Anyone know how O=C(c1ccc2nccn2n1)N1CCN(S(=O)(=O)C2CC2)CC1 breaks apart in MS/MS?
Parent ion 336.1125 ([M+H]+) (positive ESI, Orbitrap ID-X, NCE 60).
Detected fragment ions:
s (> 30 %): 41.0384; 56.0492; 57.0570; 70.0283; 70.0647; 99.0549; 112.0627; 113.0705; 119.0473; 121.0631; 149.0580; 159.0661. m (5–30 %): 42.0336; 69.0443; 71.0600; 83.0600; 84.0440; 91.0538; 111.0548; 120.0552.
